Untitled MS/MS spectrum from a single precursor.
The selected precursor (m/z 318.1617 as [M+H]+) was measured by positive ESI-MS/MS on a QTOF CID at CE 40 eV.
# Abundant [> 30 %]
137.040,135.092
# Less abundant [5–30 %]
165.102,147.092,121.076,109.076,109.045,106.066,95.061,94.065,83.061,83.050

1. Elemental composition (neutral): C17H20FN3O2
2. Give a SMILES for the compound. Cc1ccc(C(=O)NC2CCOC(c3cnn(C)c3)C2)cc1F
3. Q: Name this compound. 3-fluoro-4-methyl-N-[2-(1-methyl-1H-pyrazol-4-yl)oxan-4-yl]benzamide
